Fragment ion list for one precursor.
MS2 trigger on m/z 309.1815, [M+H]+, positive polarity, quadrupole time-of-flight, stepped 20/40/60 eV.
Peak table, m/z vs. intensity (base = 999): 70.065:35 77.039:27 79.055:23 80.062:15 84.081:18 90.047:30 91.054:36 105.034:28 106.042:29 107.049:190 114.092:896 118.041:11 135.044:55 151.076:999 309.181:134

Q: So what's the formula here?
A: C16H24N2O4
Q: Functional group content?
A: amide; methoxy; tertiary amine; benzene ring; morpholine
Q: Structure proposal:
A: COc1ccc(CNC(=O)C(C)N2CCOCC2)cc1OC
Q: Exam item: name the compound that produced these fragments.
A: N-[(3,4-dimethoxyphenyl)methyl]-2-(morpholin-4-yl)propanamide
